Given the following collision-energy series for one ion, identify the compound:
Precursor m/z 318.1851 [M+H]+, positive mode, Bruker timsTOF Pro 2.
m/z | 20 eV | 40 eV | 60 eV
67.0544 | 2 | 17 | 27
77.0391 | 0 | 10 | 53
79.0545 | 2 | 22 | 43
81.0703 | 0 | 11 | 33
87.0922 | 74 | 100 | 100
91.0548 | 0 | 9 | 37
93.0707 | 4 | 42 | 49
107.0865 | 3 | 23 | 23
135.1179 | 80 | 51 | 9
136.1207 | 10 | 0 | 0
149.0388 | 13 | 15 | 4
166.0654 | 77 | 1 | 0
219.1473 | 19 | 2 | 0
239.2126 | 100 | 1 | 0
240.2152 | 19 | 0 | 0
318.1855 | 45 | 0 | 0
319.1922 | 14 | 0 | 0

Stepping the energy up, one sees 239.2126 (C14H27N2O+) lose its lead to 87.0922 (C4H11N2+).
fragments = 239.2126 C14H27N2O+, 135.1179 C10H15+, 107.0865 C8H11+, 93.0707 C7H9+, 91.0548 C7H7+, 87.0922 C4H11N2+, 81.0703 C6H9+, 79.0545 C6H7+
formula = C14H27N3O3S
smiles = NS(=O)(=O)N1CCN(C(=O)CCCC2CCCCC2)CC1
